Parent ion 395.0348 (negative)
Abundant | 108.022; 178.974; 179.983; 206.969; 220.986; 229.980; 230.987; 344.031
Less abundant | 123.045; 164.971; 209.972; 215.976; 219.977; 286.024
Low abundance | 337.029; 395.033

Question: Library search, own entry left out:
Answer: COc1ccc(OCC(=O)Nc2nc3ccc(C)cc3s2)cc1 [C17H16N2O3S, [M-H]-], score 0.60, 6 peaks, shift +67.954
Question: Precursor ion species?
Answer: [M-H]-
Question: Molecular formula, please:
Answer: C17H14F2N2O3S2
Question: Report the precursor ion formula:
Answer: C17H13F2N2O3S2-
Question: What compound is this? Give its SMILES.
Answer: COc1ccccc1OCC(=O)Nc1nc2ccc(SC(F)F)cc2s1
Question: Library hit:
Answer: N-{6-[(difluoromethyl)sulfanyl]-1,3-benzothiazol-2-yl}-2-(2-methoxyphenoxy)acetamide
Question: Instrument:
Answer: Bruker timsTOF Pro 2
Question: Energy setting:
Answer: 40 eV
Question: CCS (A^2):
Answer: 192.8
